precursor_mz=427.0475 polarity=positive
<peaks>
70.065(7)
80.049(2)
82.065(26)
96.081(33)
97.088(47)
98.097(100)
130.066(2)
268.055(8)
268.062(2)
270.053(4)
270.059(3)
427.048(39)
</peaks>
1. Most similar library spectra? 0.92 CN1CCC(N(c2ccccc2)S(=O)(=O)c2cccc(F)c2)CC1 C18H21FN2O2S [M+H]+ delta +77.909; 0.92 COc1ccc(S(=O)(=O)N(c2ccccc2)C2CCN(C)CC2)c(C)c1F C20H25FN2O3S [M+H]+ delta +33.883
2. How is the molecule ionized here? [M+H]+
3. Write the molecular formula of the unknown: C18H20BrFN2O2S
4. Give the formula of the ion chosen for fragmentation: C18H21BrFN2O2S+
5. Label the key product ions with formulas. 98.097 C6H12N+, 97.088 C6H11N+, 96.081 C6H10N+, 82.065 C5H8N+, 70.065 C4H8N+
6. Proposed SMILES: CN1CCC(N(c2ccc(Br)cc2)S(=O)(=O)c2cccc(F)c2)CC1
7. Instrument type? Bruker timsTOF Pro 2
8. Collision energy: stepped 20/40/60 eV
9. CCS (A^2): 185.4
